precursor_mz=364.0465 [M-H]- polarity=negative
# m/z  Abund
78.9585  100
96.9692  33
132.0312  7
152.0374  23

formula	C10H13FN5O7P
precursor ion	C10H12FN5O7P-
fragments	152.0374 C5H3FN5-, 96.9692 H2O4P-, 78.9585 O3P-
class	Purine nucleotides / Purine ribonucleotides
smiles	Nc1nc(F)nc2c1ncn2C1OC(COP(=O)(O)O)C(O)C1O
name	fludarabine phosphate
instrument	Orbitrap ID-X
collision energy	60% (normalized)
